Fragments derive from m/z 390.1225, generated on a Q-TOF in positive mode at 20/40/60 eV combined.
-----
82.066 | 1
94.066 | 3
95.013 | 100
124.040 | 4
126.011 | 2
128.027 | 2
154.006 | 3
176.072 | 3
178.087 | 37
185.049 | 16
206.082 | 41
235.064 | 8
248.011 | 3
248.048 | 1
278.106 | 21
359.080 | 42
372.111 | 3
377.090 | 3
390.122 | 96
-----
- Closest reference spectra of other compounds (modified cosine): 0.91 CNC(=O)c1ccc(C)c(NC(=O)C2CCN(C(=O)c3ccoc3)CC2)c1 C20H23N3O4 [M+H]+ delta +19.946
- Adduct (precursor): [M+H]+
- Mass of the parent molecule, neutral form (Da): 389.1142
- Which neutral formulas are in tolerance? C20H15F4N3O (+0.3 ppm), C10H21F6N5S2 (+2.5 ppm), C19H20ClN3O4 (+2.5 ppm), C17H16FN5O5 (+4.3 ppm); 133 CHNOPSFCl formulas within 10 ppm
- what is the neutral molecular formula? C19H20ClN3O4
- Which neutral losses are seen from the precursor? CH5N (methylamine) to 359.080
- Enter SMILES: CNC(=O)c1cc(NC(=O)C2CCN(C(=O)c3ccoc3)CC2)ccc1Cl
